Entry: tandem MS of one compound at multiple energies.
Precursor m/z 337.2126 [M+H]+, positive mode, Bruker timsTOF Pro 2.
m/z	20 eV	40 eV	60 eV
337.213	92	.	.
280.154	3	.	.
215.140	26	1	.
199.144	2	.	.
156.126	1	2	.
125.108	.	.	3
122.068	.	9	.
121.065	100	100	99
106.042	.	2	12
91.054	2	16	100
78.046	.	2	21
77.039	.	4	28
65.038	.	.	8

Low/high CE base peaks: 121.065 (C8H9O+) / 91.054 (C7H7+).
1. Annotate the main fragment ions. 215.140 C10H19N2O3+, 121.065 C8H9O+, 106.042 C7H6O+, 91.054 C7H7+, 78.046 C6H6+, 77.039 C6H5+
2. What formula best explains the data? C18H28N2O4
3. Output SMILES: COc1cccc(COCC(=O)N2CC(C)N(CCO)C(C)C2)c1
